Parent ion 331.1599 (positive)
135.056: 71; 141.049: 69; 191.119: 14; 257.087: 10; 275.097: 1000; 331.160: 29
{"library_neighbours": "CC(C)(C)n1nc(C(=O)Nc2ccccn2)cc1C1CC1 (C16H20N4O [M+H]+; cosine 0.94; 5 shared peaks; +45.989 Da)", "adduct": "[M+H]+", "formula": "C17H22N4OS", "smiles": "C1CC1c1cc(C(=O)Nc2nc(C3CC3)cs2)n(C(C)(C)C)n1", "instrument": "Bruker timsTOF Pro 2", "collision_energy": "20 eV", "ccs": "188.3"}
